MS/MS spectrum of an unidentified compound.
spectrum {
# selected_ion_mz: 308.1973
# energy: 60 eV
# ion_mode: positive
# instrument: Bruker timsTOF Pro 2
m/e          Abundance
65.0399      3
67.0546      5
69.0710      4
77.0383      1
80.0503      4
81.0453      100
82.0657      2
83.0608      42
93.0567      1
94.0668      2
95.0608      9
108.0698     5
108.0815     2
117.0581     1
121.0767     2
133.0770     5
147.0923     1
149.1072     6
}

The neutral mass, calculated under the [M+H]+ assumption, is 308.1973 - 1.0073 = 307.1900 Da.
Taking C16H25N3O3 from the 14 candidates at 10 ppm (+1.4 ppm error, RDBE 6).
Peak-by-peak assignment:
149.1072 C9H13N2+, loss of C7H13NO3
133.0770 C8H9N2+, loss of C8H17NO3
108.0698 C6H8N2+, loss of C10H18NO3
95.0608 C5H7N2+, loss of C11H19NO3
83.0608 C4H7N2+, loss of C12H19NO3
81.0453 C4H5N2+, loss of C12H21NO3
67.0546 C5H7+, loss of C11H19N3O3
Cleavage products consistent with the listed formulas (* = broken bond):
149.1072 *Cc1ccnn1C1CCCC1
133.0770 *c1ccnn1C1CCCC1
83.0608 *Cc1ccnn1*
81.0453 *Cc1ccnn1*
With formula C16H25N3O3, the structure that explains the spectrum is C1CCC(n2nccc2CN2CCCC2(COC)C(=O)O)C1.
